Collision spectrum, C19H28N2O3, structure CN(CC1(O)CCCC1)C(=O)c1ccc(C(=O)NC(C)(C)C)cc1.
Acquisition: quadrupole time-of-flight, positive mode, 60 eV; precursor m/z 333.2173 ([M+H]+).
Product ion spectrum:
74.015 (5), 75.023 (13), 77.039 (8), 79.054 (14), 81.070 (12), 92.049 (8), 103.018 (100), 105.035 (9), 120.045 (27), 148.040 (58), 161.072 (7), 162.057 (8), 204.097 (2), 204.105 (4)
